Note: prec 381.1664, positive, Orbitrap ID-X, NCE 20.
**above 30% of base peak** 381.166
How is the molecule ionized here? [M+H]+. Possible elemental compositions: C16H24ClF3N4O (+0.1 ppm), C19H20N6O3 (-1.5 ppm), C12H25F4N4O3P (-2.4 ppm), C16H21FN6O4 (-4.5 ppm); 55 CHNOPSFCl formulas within 5 ppm. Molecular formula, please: C19H20N6O3. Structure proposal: O=C(c1cccc(-c2noc(=O)[nH]2)c1)N1CCC(c2nnc3n2CCC3)CC1.
